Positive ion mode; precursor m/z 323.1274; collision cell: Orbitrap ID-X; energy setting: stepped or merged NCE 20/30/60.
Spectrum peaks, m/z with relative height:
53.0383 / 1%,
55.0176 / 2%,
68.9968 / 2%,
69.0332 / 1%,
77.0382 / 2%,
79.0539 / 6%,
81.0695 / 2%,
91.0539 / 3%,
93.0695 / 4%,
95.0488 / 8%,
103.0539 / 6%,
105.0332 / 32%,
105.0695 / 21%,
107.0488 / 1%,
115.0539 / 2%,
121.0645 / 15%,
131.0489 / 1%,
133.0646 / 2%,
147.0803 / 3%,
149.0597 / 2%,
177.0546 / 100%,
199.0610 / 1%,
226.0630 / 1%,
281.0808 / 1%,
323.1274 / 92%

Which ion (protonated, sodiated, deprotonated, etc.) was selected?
[M+H]+
What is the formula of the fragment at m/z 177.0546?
C10H9O3+
Anyone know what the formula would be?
C20H18O4
RDB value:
12
Chemical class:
Organic oxygen compounds / Organooxygen compounds
Please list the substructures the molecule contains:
ketone; benzene ring
What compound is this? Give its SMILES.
CCC(Oc1ccc2c(C)cc(=O)oc2c1)C(=O)c1ccccc1
Molecule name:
7-(1-benzoylpropoxy)-4-methyl-2H-chromen-2-one
